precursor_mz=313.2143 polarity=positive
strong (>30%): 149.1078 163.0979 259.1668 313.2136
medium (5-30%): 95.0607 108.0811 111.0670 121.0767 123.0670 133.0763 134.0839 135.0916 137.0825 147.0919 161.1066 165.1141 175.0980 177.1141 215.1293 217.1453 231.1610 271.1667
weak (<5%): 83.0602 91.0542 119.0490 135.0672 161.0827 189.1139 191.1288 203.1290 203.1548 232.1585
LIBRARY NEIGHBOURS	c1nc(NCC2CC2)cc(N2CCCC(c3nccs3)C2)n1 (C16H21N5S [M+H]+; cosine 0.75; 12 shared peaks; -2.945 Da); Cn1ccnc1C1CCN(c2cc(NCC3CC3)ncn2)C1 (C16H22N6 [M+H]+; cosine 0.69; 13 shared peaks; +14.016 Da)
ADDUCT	[M+H]+
FORMULA	C17H24N6
SMILES	Cn1nccc1C1CCCN(c2cc(NCC3CC3)ncn2)C1
INSTRUMENT	Bruker timsTOF Pro 2
COLLISION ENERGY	40 eV
CCS	178.3
